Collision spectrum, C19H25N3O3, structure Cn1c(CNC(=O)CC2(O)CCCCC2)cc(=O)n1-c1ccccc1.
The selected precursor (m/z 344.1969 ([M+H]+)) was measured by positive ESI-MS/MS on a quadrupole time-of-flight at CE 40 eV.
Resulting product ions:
# m/e	RelativeIntensity
91.0544	474
104.0498	292
111.0556	459
175.0870	166
187.0869	706
204.1136	507
230.0926	999
246.1240	661
Collision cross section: 186.8
